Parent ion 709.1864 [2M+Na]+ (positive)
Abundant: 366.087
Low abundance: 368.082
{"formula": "C17H17N3O3S", "precursor_ion": "C34H34N6NaO6S2+", "instrument": "Bruker timsTOF Pro 2", "collision_energy": "20/40/60 eV combined", "ccs": "279.2"}
